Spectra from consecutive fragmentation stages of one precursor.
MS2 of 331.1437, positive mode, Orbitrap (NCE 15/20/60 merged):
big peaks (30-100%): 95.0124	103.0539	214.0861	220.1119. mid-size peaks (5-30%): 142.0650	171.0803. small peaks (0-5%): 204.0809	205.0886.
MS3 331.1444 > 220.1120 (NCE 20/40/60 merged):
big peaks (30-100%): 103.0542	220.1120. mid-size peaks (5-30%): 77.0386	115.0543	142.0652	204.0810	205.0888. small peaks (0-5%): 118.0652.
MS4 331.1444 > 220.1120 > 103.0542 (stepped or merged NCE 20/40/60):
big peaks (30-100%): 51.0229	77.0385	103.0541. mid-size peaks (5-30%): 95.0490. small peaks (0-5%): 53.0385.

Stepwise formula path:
C21H19N2O2+ -(C5H5NO2)-> C16H14N+ -(C8H7N)-> C8H7+
ADDUCT	[M+H]+
FORMULA	C21H18N2O2
SMILES	O=C(NCC(c1ccccc1)c1c[nH]c2ccccc12)c1ccco1
